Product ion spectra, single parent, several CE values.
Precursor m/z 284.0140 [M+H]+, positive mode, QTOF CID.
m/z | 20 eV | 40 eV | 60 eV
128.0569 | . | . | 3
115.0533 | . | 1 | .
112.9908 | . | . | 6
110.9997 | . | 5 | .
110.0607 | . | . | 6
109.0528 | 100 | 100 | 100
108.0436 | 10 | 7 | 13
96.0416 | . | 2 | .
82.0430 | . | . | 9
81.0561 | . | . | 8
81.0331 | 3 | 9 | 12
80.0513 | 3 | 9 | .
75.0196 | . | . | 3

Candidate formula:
C12H10ClNO3S
Molecular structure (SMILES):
O=S(=O)(Nc1cccc(O)c1)c1ccc(Cl)cc1
